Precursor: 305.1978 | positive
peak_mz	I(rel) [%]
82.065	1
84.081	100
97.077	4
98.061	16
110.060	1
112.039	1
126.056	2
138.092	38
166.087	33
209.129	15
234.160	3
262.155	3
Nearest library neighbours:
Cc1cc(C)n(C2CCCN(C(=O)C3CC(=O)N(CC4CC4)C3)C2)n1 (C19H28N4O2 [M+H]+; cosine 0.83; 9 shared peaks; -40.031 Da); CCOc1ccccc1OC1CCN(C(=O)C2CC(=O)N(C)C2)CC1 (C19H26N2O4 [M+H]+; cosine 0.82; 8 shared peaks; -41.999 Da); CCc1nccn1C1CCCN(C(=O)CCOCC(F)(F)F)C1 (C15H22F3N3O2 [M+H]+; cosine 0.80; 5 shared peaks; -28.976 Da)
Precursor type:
[M+H]+
Formula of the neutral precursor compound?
C16H24N4O2
Which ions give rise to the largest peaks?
209.129 C11H17N2O2+; 166.087 C9H12NO2+; 138.092 C8H12NO+; 98.061 C5H8NO+; 97.077 C5H9N2+; 84.081 C5H10N+
Structure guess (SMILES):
Cc1cc(C)n(C2CCCN(C(=O)C3CC(=O)N(C)C3)C2)n1
Instrument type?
Bruker timsTOF Pro 2
Energy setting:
40 eV
Collision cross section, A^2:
168.5
